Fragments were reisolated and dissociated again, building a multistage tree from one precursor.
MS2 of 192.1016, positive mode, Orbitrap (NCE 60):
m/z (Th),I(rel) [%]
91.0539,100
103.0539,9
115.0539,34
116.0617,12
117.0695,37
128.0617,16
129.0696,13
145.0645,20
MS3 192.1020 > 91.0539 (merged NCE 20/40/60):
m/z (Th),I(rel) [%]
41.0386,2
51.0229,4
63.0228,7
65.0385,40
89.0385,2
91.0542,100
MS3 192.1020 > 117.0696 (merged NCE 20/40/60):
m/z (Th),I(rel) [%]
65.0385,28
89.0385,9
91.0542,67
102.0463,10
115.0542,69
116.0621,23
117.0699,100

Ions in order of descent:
C11H14NO2+ -(C4H7NO2)-> C7H7+
C11H14NO2+ -(C2H5NO2)-> C9H9+
Q: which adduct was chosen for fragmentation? [M+H]+
What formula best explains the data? C11H13NO2
Annotation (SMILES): O=C(O)c1ccc2c(c1)CCNCC2
